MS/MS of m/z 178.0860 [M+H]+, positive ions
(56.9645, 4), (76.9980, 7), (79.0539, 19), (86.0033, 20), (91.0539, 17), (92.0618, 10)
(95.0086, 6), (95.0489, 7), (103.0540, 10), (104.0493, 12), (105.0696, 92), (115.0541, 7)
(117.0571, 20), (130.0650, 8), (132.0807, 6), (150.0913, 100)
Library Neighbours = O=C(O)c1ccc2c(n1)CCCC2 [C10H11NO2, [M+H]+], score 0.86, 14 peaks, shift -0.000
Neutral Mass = 177.0790
Candidate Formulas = C10H11NO2 (-1.4 ppm), C5H12ClN5 (+3.4 ppm)
Formula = C10H11NO2
Fragments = 150.0913 C9H12NO+; 132.0807 C9H10N+; 130.0650 C9H8N+; 117.0571 C8H7N+; 115.0541 C9H7+; 104.0493 C7H6N+; 103.0540 C8H7+
Neutral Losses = CO (carbon monoxide) to 150.0913; CH2O2 (formic acid (or H2O + CO)) to 132.0807
Groups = carboxylic acid; pyridine
Smiles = O=C(O)c1cc2c(cn1)CCCC2
Instrument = Orbitrap ID-X
Collision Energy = 60% (normalized)
